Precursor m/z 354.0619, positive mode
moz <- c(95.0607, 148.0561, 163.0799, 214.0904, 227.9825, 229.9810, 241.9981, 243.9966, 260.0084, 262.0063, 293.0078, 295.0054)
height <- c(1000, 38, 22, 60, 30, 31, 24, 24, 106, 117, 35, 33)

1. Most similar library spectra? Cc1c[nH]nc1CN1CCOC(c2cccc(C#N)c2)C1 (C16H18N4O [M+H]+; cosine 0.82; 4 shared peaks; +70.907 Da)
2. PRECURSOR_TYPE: [M+H]+
3. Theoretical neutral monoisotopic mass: 353.0539
4. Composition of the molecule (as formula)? C15H17BrFN3O
5. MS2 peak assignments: 293.0078 C13H11BrFN2+, 260.0084 C10H12BrFNO+, 214.0904 C13H11FN2+, 148.0561 C9H7FN+, 95.0607 C5H7N2+
6. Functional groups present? tertiary amine; benzene ring; morpholine; pyrazole; aryl fluoride; aryl bromide
7. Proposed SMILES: C1C(c2ccc(F)c(Br)c2)OCCN1Cc1cc(C)[nH]n1
8. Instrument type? Bruker timsTOF Pro 2
9. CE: 40 eV
10. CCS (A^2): 169.9
